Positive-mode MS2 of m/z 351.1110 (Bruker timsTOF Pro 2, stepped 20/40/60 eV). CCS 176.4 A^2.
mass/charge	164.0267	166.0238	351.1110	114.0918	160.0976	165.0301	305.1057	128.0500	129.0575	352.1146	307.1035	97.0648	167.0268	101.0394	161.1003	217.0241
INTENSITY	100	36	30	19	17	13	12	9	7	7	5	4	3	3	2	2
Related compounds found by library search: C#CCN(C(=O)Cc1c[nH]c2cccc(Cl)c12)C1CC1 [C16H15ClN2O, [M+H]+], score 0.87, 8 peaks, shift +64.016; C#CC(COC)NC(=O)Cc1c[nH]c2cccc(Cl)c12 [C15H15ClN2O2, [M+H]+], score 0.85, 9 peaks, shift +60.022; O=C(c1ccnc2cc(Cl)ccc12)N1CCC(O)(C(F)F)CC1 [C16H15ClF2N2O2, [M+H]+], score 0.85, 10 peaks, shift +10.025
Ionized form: [M+H]+
Molecular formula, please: C17H19ClN2O4
For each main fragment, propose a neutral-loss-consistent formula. 305.1057 C16H18ClN2O2+, 164.0267 C9H7ClN+, 160.0976 C7H14NO3+, 129.0575 C9H7N+, 128.0500 C9H6N+, 114.0918 C6H12NO+, 97.0648 C6H9O+
Candidate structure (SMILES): c1(Cl)ccc2[nH]cc(CC(=O)NC(C(=O)O)C3CCCOC3)c2c1
